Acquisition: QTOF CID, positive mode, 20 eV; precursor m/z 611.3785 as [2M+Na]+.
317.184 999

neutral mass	294.1943
formula	C16H26N2O3
